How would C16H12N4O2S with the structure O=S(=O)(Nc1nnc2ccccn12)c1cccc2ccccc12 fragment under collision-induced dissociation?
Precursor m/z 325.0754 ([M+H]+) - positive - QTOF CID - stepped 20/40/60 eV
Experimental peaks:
79.0421 Th / 41.3
127.0547 Th / 8.2
134.0596 Th / 100.0
325.0762 Th / 91.6
